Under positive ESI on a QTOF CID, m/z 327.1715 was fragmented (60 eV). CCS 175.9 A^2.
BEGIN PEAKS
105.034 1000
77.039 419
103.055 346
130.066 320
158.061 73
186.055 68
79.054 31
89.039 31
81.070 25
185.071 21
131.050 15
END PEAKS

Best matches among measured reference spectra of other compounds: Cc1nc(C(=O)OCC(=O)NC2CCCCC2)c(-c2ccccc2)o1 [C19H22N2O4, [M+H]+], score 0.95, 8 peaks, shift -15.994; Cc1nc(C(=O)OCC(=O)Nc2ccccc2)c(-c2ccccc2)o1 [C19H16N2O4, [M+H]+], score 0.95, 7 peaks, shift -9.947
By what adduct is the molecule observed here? [M+H]+
Deduce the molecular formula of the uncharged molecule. C19H22N2O3
Interpreted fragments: 186.055 C11H8NO2+, 158.061 C10H8NO+, 130.066 C9H8N+, 105.034 C7H5O+, 79.054 C6H7+, 77.039 C6H5+
Which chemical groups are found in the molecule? amide; benzene ring; morpholine
Identify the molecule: 9-(2-methyl-5-phenyl-1,3-oxazole-4-carbonyl)-6-oxa-9-azaspiro[4.5]decane
What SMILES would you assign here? Cc1nc(C(=O)N2CCOC3(CCCC3)C2)c(-c2ccccc2)o1
